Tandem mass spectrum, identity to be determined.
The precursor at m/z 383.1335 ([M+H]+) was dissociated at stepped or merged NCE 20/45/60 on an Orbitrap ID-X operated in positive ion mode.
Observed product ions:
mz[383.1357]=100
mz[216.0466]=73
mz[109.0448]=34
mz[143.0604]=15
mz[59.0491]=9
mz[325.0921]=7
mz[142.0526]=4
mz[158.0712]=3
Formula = C20H19FN4OS
Smiles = COCCn1c(SCc2ccccc2F)nnc1-c1c[nH]c2ccccc12
